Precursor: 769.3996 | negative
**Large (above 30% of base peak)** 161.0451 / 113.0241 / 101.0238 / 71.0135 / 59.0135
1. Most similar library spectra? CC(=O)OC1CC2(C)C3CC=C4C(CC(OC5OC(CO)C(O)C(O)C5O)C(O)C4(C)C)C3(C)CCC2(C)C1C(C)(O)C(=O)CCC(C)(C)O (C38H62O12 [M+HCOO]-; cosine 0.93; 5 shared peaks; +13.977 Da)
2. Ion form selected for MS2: [M+HCOO]-
3. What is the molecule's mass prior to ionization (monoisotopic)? 724.4034
4. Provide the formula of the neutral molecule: C38H60O13
5. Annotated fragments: 161.0451 C6H9O5-, 113.0241 C5H5O3-, 59.0135 C2H3O2-
6. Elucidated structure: CC(=O)OC(C)(C)CCC(=O)C(C)(O)C1C(O)CC2(C)C3CC=C4C(CC(O)C(OC5OC(CO)C(O)C(O)C5O)C4(C)C)C3(C)C(=O)CC12C
7. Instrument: Orbitrap ID-X
8. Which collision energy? NCE 30%
